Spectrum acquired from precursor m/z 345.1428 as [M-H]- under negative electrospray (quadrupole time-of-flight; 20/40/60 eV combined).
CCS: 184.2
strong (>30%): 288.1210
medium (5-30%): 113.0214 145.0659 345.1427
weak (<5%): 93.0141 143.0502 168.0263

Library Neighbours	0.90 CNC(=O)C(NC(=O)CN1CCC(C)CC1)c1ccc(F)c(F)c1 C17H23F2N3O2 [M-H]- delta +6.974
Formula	C19H20F2N2O2
Groups	amide; benzene ring; aryl fluoride
Smiles	O=C(CCc1ccccc1C)NC(C(=O)NC)c1ccc(F)c(F)c1
Name	N-[(3,4-difluorophenyl)(methylcarbamoyl)methyl]-3-(2-methylphenyl)propanamide
